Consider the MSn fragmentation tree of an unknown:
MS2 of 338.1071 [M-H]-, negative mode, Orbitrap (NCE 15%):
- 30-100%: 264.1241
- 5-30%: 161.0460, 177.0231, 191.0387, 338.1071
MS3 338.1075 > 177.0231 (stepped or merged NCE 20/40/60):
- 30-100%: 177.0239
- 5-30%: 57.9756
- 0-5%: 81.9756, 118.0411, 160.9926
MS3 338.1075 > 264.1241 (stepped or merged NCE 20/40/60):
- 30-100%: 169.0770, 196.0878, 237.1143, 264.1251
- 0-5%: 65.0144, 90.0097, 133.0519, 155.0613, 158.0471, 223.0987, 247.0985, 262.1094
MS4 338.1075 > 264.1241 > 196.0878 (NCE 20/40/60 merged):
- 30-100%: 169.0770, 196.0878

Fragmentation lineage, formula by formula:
C17H16N5OS- -(C10H11NO)-> C7H5N4S-
Molecular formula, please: C17H17N5OS. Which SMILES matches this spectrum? Cc1ccc(C)c(NC(=O)CSc2ncnc3nc(C)ncc23)c1.
